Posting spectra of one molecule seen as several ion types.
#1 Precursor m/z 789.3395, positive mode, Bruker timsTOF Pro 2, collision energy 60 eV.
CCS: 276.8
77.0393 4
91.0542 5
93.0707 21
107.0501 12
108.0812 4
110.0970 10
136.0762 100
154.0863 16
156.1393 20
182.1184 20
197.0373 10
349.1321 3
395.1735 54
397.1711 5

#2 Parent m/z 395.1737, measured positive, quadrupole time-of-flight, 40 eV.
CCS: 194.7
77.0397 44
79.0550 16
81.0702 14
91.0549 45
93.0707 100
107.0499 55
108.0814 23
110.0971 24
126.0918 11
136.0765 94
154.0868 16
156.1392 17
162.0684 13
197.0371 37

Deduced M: 394.1661 from 789.3395 as [2M+H]+; 394.1664 from 395.1737 as [M+H]+.
Give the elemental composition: C20H27ClN2O4. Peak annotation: from the [2M+H]+ precursor, 395.1735 C20H28ClN2O4+, 182.1184 C10H16NO2+, 156.1393 C9H18NO+, 136.0762 C8H10NO+, 93.0707 C7H9+. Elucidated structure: CCOC1CC2(CCN(C(=O)NCCc3cc(Cl)c4c(c3)OCCO4)C2)C1.
